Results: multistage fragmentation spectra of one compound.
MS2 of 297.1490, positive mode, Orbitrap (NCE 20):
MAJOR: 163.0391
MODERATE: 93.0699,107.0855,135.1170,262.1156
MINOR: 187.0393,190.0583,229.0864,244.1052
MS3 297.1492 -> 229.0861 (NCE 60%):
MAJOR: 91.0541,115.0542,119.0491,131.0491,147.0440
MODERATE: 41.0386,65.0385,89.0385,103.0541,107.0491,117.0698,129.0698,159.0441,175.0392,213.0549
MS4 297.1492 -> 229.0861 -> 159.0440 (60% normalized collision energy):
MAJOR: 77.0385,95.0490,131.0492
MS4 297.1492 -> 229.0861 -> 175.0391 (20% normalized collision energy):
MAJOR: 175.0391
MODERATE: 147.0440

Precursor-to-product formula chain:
C19H21O3+ -(C5H8)-> C14H13O3+ -(C4H6O)-> C10H7O2+
C19H21O3+ -(C5H8)-> C14H13O3+ -(C4H6)-> C10H7O3+
Adduct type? [M+H-H2O]+. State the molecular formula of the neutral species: C19H22O4. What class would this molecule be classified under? Prenol lipids / Terpene lactones. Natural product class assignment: Shikimates and Phenylpropanoids; Coumarins; Simple coumarins. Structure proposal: CC(C)=CC(O)CC(C)=CCOc1ccc2ccc(=O)oc2c1. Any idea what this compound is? Anisocoumarin h. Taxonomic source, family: Rutaceae.
